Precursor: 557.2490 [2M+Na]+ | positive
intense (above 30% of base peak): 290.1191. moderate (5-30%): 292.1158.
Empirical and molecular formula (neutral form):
C14H21NO2S
How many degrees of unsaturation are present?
5
Which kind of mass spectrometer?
Bruker timsTOF Pro 2
Collision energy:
20 eV
CCS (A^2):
232.6
